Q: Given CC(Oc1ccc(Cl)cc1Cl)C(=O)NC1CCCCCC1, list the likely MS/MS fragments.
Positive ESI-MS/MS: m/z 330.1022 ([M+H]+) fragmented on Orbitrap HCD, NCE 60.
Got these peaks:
strong (>30%): 44.0129 [CH2NO+] 55.0539 [C4H7+] 74.0597 [C3H8NO+] 125.0149 [C7H6Cl+] 154.0177 188.9869 [C8H7Cl2O+]
medium (5-30%): 44.0493 [C2H6N+] 57.0332 [C3H5O+] 72.0440 [C3H6NO+] 73.0518 [C3H7NO+] 81.0695 [C6H9+] 91.0539 97.1008 [C7H13+] 140.1068 [C8H14NO+] 153.0097 [C8H6ClO+] 160.9918 [C7H7Cl2+]
